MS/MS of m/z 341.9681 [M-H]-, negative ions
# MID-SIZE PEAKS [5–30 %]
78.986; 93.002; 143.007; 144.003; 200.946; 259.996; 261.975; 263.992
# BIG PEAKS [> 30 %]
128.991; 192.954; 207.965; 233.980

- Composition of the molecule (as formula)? C10H11ClFNO5S2
- Peak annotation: 263.992 C9H8ClFNO3S-; 259.996 C10H8ClFNO2S-; 233.980 C8H6ClFNO2S-; 207.965 C6H4ClFNO2S-; 192.954 C6H3ClFO2S-; 128.991 C6H3ClF-; 93.002 C2H5O2S-; 78.986 CH3O2S-
- Unsaturation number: 5
- Groups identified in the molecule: sulfone, alcohol, sulfonamide, benzene ring, aryl fluoride, aryl chloride
- SMILES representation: O=S1(=O)CC(O)C(NS(=O)(=O)c2ccc(F)c(Cl)c2)C1
- Which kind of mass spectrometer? Bruker timsTOF Pro 2
- Collision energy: 40 eV
- Collision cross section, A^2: 166.1
